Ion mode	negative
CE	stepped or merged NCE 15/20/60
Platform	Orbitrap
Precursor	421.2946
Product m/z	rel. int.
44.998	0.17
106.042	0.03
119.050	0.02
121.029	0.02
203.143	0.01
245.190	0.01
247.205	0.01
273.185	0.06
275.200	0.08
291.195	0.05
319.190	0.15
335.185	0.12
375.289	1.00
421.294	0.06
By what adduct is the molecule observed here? [M+HCOO]-. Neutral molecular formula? C24H40O3. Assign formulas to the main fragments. 375.289 C24H39O3-; 275.200 C18H27O2-; 44.998 CHO2-. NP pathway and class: Terpenoids; Steroids; Cholane steroids. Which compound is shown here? Lithocholic acid. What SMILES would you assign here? C(CC(C)C1CCC2C3CCC4CC(O)CCC4(C)C3CCC12C)C(=O)O.
